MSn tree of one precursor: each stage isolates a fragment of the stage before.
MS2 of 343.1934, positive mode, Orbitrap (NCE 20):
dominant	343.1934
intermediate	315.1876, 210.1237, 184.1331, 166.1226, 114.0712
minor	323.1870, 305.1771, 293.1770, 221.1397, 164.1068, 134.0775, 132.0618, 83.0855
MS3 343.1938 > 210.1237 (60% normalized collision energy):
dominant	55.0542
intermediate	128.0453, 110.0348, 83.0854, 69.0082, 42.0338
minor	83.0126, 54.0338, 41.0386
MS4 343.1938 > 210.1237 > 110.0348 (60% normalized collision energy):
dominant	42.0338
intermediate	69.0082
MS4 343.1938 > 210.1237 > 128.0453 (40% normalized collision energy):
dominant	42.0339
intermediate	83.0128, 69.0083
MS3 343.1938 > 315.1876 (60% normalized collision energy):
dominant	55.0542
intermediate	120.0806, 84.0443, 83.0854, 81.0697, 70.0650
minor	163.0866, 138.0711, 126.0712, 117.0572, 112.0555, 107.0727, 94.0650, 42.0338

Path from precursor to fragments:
C16H25F2N4O2+ -(N2)-> C16H25F2N2O2+
ADDUCT: [M+H]+
FORMULA: C16H24F2N4O2
SMILES: Cc1c(C(=O)N2CCC(F)(F)C(CO)C2)nnn1CC1CCCC1
